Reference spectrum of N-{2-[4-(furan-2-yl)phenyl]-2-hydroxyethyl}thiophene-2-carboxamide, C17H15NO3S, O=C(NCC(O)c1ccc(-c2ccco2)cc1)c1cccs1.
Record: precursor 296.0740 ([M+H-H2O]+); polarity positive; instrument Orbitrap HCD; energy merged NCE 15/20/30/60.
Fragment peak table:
m/z 110.9896 : 1.00, 171.0439 : 0.15, 212.0705 : 0.05, 253.0680 : 0.02, 296.0741 : 0.21
